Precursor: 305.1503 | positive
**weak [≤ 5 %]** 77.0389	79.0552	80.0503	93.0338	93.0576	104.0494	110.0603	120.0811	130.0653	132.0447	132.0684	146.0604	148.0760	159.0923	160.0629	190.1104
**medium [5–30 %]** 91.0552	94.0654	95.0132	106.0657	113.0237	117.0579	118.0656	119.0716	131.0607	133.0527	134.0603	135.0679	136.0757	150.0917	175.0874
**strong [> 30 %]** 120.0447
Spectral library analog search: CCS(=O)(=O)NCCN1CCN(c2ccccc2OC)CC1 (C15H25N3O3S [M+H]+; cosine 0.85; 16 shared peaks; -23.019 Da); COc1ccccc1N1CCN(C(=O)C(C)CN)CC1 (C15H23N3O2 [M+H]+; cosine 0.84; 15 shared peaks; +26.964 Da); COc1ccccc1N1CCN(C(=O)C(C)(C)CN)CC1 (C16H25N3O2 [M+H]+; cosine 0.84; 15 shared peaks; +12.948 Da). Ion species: [M+H]+. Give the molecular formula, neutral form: C16H20N2O4. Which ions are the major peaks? 150.0917 C9H12NO+; 134.0603 C8H8NO+; 120.0447 C7H6NO+; 118.0656 C8H8N+; 95.0132 C5H3O2+. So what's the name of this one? 1-[4-(2-methoxyphenyl)piperazine-1-carbonyl]cyclopropane-1-carboxylic acid. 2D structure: COc1ccccc1N1CCN(C(=O)C2(C(=O)O)CC2)CC1. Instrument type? Bruker timsTOF Pro 2. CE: 60 eV. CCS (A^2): 169.1.
